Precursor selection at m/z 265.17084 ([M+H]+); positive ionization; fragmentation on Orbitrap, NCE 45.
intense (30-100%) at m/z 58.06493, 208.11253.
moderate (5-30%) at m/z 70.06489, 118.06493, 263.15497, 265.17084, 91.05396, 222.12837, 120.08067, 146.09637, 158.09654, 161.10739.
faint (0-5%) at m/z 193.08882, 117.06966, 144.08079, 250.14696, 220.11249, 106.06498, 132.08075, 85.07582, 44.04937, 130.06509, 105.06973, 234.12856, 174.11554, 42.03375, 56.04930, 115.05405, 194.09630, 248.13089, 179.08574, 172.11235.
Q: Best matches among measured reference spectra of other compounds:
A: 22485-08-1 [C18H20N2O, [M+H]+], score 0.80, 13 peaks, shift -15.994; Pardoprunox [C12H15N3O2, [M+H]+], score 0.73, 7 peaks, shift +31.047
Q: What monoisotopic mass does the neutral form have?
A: 264.1626
Q: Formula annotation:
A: C18H20N2
Q: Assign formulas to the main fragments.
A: 222.12837 C16H16N+, 208.11253 C15H14N+, 146.09637 C10H12N+, 120.08067 C8H10N+, 118.06493 C8H8N+, 91.05396 C7H7+, 70.06489 C4H8N+, 58.06493 C3H8N+
Q: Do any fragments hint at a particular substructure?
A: 91.05396 = benzyl/tropylium
Q: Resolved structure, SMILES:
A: CN1CCN2c3ccccc3Cc3ccccc3C2C1
Q: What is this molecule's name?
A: mianserin
